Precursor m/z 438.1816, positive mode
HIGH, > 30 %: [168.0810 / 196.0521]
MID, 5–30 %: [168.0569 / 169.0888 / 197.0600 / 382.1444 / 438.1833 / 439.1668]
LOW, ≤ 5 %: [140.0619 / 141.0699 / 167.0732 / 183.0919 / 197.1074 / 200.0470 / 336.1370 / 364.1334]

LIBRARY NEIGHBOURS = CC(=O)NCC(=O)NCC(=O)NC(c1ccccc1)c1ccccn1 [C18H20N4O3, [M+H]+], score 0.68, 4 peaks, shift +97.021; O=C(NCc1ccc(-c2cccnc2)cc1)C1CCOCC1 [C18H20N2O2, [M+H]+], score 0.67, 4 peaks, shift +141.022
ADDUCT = [M+H]+
FORMULA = C27H23N3O3
FRAGMENTS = 364.1334 C25H18NO2+; 197.1074 C13H13N2+; 197.0600 C13H9O2+; 196.0521 C13H8O2+; 169.0888 C12H11N+; 168.0810 C12H10N+; 168.0569 C12H8O+; 167.0732 C12H9N+
RDBE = 18
CLASS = Benzenoids > Benzene and substituted derivatives > Biphenyls and derivatives
SMILES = CN(Cc1cccc(-c2ccncc2)c1)C(=O)Oc1ccc(-c2ccc(C(N)=O)cc2)cc1
INSTRUMENT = Orbitrap ID-X
COLLISION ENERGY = merged NCE 20/45/60
